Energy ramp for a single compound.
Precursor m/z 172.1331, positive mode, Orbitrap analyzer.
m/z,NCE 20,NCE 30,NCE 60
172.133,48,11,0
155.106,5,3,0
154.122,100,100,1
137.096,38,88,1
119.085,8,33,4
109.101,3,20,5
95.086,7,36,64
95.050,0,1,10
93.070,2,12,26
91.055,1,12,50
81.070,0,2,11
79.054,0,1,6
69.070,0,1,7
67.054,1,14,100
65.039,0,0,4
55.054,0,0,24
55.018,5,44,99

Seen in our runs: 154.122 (C9H16NO+) tops the low-energy scan, 67.054 (C5H7+) tops the high-energy scan.
adduct	[M+H]+
formula	C9H17NO2
name	gabapentin
smiles	NCC1(CC(=O)O)CCCCC1
